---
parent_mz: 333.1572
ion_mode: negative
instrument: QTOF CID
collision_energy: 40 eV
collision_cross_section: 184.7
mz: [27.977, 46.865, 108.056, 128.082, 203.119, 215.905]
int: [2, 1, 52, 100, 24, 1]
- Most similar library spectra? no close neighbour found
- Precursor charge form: [M+HCOO]-
- Calculate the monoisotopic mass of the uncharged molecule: 288.1586
- Formula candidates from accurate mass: C15H20N4O2 (+1.3 ppm), C10H20F4N4O (+5.8 ppm), C14H24O6 (+5.9 ppm), C8H17FN10O (+6.6 ppm), C9H22F2N4O4 (-6.6 ppm); 15 CHNOPSFCl formulas within 10 ppm
- What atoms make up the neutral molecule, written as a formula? C15H20N4O2
- Count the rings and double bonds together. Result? 8
